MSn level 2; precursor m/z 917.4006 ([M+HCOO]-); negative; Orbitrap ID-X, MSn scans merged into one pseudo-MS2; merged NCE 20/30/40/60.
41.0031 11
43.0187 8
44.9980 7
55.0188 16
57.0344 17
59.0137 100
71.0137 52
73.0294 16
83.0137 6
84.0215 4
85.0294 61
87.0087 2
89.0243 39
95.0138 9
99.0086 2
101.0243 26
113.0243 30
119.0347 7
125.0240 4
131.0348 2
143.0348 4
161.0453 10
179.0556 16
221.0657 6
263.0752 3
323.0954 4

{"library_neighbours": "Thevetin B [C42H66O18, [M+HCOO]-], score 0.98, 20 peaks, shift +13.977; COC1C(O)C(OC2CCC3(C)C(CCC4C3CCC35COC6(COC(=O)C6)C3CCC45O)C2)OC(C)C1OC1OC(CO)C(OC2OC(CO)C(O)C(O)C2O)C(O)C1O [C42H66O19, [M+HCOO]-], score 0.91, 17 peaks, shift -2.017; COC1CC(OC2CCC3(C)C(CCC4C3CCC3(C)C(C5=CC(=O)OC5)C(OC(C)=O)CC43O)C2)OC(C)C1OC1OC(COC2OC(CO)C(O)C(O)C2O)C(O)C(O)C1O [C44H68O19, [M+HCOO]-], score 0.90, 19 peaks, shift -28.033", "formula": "C42H64O19", "precursor_ion": "C43H65O21-", "fragments": "113.0243 C5H5O3-, 101.0243 C4H5O3-, 89.0243 C3H5O3-, 85.0294 C4H5O2-, 73.0294 C3H5O2-, 71.0137 C3H3O2-, 59.0137 C2H3O2-, 57.0344 C3H5O-", "class": "Lipids and lipid-like molecules > Steroids and steroid derivatives > Steroid lactones", "np_class": "Terpenoids / Steroids", "groups": "lactone; aldehyde; alcohol; methoxy; glycoside; steroid-type tetracycle", "smiles": "COC1C(O)C(OC2CCC3(C=O)C(CCC4C3CCC3(C)C(C5=CC(=O)OC5)CCC43O)C2)OC(C)C1OC1OC(COC2OC(CO)C(O)C(O)C2O)C(O)C(O)C1O", "name": "Thevetin A"}
